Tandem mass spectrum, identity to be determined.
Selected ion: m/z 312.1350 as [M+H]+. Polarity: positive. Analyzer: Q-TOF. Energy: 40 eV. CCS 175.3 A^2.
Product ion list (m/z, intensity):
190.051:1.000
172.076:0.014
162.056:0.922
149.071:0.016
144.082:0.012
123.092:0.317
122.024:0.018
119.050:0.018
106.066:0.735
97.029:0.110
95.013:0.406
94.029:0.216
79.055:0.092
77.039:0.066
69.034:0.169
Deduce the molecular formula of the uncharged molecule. C17H17N3O3. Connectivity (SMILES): Cc1cccc(CNC(=O)Cc2nc(-c3ccco3)oc2C)n1. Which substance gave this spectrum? 2-[2-(furan-2-yl)-5-methyl-1,3-oxazol-4-yl]-N-[(6-methylpyridin-2-yl)methyl]acetamide.
